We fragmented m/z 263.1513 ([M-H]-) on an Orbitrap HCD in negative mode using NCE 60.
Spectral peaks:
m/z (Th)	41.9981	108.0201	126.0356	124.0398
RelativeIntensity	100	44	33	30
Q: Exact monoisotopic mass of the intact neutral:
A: 264.1586
Q: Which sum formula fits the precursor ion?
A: C13H19N4O2-
Q: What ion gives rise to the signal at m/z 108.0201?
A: C4H2N3O-
Q: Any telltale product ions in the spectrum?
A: 41.9981 = cyanate
Q: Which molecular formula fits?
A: C13H20N4O2
Q: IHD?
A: 6
Q: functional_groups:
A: amide, lactam, pyrazole
Q: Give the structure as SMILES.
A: CC(C)Cn1cc(NC(=O)C2CCNC(=O)C2)cn1
